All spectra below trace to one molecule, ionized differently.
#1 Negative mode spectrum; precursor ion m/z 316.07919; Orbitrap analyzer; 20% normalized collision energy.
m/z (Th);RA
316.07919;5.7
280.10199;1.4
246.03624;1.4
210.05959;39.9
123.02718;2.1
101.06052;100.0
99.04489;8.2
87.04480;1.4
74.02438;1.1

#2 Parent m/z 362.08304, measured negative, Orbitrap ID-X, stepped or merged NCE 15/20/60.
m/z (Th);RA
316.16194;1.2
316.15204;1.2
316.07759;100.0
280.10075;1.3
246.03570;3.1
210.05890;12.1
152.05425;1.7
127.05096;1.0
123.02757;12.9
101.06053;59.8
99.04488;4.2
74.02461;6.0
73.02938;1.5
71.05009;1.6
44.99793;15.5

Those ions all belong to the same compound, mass 317.0865 from 316.07919 as [M-H]-, 317.0848 from 362.08304 as [M+HCOO]-.
Formula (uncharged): C14H20ClNO3S
What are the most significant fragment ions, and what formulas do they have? from the [M+HCOO]- precursor, 316.07759 C14H19ClNO3S-; 210.05890 C10H12NO2S-; 123.02757 C7H7S-; 101.06053 C5H9O2-; 74.02461 C2H4NO2-
What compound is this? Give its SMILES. O=C(NCCCCc1ccc(Cl)s1)C(O)C1(O)CCC1
